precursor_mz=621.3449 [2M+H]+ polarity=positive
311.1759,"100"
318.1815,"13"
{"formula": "C19H22N2O2", "instrument": "Bruker timsTOF Pro 2", "collision_energy": "20 eV", "ccs": "263.4"}
